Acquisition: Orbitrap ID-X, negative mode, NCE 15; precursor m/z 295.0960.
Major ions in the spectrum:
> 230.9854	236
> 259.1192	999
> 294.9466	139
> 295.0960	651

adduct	[M+Cl]-
candidate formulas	C10H20ClF3N2 (-0.4 ppm), C13H24OS2 (-1.0 ppm), C13H16N4O2 (-2.8 ppm); 6 CHNOPSFCl formulas within 5 ppm
formula	C13H16N4O2
fragments	259.1192 C13H15N4O2-
neutral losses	ClH (hydrogen chloride) to 259.1192
rdbe	8
smiles	CC(O)CNC(=O)Cn1cc(-c2ccccc2)nn1
